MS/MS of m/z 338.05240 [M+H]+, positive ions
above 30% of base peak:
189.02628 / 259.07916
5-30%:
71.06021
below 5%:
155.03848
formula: C8H15N7O2S3
fragments: 259.07916 C8H15N6S2+; 189.02628 C5H9N4S2+; 71.06021 C3H7N2+
class: Azoles / Thiazoles
name: famotidine
smiles: NC(N)=Nc1nc(CSCCC(N)=NS(N)(=O)=O)cs1
instrument: Orbitrap ID-X
collision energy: NCE 20%
